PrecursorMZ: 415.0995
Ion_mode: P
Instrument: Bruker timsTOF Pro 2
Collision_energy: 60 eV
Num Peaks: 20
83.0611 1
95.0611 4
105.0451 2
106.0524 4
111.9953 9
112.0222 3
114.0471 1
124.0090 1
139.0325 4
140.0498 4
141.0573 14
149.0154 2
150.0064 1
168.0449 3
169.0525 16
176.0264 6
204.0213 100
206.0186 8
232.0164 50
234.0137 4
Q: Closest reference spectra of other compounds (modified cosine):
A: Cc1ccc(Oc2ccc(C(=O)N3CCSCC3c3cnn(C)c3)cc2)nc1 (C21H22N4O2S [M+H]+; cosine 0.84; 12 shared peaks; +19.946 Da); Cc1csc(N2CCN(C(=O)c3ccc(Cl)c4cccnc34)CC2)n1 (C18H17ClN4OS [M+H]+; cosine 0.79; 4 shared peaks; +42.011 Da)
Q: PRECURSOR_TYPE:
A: [M+H]+
Q: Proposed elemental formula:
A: C20H19ClN4O2S
Q: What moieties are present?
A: amide; thioether; benzene ring; pyridine; pyrazole; aryl chloride
Q: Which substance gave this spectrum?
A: 4-{4-[(5-chloropyridin-2-yl)oxy]benzoyl}-3-(1-methyl-1H-pyrazol-4-yl)thiomorpholine
Q: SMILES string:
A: Cn1cc(C2CSCCN2C(=O)c2ccc(Oc3ccc(Cl)cn3)cc2)cn1
